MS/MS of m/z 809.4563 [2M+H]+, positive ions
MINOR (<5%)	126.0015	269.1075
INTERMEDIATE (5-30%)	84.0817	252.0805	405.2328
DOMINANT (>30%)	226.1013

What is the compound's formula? C21H32N4O2S
Putative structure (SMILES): Cc1ncsc1C(=O)NC1CCN(C(=O)NC2CCC3CCCCC3C2)CC1
Instrument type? Bruker timsTOF Pro 2
Energy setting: 60 eV
CCS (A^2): 289.4
